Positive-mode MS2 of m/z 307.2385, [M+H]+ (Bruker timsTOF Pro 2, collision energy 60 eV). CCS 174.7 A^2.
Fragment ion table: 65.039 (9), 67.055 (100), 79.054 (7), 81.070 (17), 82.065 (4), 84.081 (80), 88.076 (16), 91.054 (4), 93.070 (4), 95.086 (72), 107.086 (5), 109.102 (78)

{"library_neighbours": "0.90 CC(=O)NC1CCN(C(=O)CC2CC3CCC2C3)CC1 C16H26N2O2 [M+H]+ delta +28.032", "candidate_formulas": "C11H30N8S (-0.6 ppm), C18H30N2O2 (+1.6 ppm), C16H35O3P (-3.8 ppm), C15H34N2O2S (-9.4 ppm), C16H29F3N2 (+9.6 ppm); 9 CHNOPSFCl formulas within 10 ppm", "formula": "C18H30N2O2", "fragments": "109.102 C8H13+, 95.086 C7H11+, 88.076 C4H10NO+, 84.081 C5H10N+, 81.070 C6H9+, 79.054 C6H7+, 67.055 C5H7+, 65.039 C5H5+", "diagnostic_ions": "84.081 = tetrahydropyridinium (piperidine type)", "rdbe": "5", "groups": "amide, tertiary amine, piperidine, morpholine", "smiles": "O=C(CC1CC2CCC1C2)N1CCC(N2CCOCC2)CC1"}
